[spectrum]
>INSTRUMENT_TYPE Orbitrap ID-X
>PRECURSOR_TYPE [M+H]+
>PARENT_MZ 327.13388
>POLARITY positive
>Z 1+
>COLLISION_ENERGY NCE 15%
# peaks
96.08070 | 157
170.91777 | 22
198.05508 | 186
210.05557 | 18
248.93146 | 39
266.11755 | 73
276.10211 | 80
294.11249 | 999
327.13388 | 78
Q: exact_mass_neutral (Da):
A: 326.1267
Q: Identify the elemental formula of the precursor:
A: C18H19N2O4+
Q: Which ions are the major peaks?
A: 294.11249 C18H16NO3+; 198.05508 C12H8NO2+; 96.08070 C6H10N+
Q: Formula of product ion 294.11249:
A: C18H16NO3+
Q: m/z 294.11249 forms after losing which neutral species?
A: H3NO
Q: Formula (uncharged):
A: C18H18N2O4
Q: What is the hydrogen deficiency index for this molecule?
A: 11
Q: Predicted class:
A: Organoheterocyclic compounds > Isoquinolines and derivatives > Isoquinolones and derivatives
Q: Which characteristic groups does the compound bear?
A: amide; imide; benzene ring
Q: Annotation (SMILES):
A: c1cc2c3c(cccc3c1)C(=O)N(CCCCCC(=O)NO)C2=O
Q: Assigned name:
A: scriptaid
